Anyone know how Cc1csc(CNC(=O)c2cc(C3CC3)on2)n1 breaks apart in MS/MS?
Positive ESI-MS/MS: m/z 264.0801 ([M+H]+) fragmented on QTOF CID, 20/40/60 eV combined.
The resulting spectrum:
112.022  100 C5H6NS+ | 264.081  22 C12H14N3O2S+ | 72.003  15 | 70.996  9 | 85.011  4
